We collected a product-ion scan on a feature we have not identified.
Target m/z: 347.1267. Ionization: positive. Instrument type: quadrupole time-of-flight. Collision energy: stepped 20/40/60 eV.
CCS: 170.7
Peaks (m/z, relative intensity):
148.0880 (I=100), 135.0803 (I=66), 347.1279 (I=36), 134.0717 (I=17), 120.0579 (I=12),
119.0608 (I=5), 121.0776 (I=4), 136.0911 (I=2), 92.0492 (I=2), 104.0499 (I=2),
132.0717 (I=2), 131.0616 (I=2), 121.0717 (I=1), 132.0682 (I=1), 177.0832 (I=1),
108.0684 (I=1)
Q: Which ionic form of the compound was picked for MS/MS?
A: [M+H]+
Q: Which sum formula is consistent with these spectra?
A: C17H19ClN4O2
Q: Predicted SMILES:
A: n1cnc2c(c1)CCN(CC(=O)NCCOc1cccc(Cl)c1)C2
